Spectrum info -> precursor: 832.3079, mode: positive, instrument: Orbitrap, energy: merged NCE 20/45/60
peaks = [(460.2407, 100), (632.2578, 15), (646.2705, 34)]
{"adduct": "[M]+", "formula": "C47H50N3O7S2+", "smiles": "CCOc1ccc(Nc2ccc(C(=C3C=CC(=[N+](CC)Cc4cccc(S(=O)(=O)O)c4)C=C3C)c3ccc(N(CC)Cc4cccc(S(=O)(=O)O)c4)cc3C)cc2)cc1"}
